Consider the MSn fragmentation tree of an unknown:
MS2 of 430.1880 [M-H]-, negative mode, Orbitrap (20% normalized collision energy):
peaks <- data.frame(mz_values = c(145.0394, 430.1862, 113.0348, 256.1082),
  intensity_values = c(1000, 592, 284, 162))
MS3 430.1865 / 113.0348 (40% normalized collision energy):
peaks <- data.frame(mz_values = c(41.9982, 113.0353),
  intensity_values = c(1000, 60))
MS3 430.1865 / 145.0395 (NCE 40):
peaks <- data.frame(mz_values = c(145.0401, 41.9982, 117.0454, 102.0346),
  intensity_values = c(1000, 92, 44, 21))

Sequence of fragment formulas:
C24H24N5O3-, minus C20H19N3O gives C4H5N2O2-
formula	C24H25N5O3
smiles	CC(NC(=O)C(C)n1cnc2ccccc2c1=O)C(=O)NCCc1c[nH]c2ccccc12
